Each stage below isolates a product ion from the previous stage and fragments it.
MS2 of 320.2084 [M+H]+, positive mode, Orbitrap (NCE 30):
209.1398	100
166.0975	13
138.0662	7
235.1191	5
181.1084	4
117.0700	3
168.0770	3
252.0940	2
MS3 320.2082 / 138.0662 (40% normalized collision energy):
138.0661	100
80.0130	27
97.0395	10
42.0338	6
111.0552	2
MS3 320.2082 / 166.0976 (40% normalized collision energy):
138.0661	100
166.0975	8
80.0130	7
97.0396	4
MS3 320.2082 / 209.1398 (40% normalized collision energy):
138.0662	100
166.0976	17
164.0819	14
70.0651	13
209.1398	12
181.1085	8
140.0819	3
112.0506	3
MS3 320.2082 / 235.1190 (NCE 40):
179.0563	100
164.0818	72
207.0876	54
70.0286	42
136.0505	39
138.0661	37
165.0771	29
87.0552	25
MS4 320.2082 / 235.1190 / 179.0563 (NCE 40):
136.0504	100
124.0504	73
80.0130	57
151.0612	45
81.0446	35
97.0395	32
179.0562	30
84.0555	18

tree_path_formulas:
C16H26N5O2+, minus C10H18N2O gives C6H8N3O+
C16H26N5O2+, minus C8H14N2O gives C8H12N3O+
C16H26N5O2+, minus C6H9NO gives C10H17N4O+
C16H26N5O2+, minus C5H11N gives C11H15N4O2+, minus C4H8 gives C7H7N4O2+
- Identify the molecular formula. C16H25N5O2
- Tentative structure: CCOc1ccc(N2CCN(C(=O)NC3CCCC3)CC2)nn1
